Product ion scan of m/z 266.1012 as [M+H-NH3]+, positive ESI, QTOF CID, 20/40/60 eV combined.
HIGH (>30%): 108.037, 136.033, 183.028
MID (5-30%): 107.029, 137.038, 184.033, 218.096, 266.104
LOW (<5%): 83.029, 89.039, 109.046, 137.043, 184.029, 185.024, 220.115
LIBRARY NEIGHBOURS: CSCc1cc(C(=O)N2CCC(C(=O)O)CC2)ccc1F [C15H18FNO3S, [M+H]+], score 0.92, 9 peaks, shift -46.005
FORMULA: C14H19FN2OS
FRAGMENTS: 183.028 C9H8FOS+, 136.033 C8H5FO+, 108.037 C7H5F+, 107.029 C7H4F+
RDBE: 6
GROUPS: amide; primary amine; thioether; benzene ring; piperidine; aryl fluoride
SMILES: CSCc1cc(C(=O)N2CCCC(N)C2)ccc1F
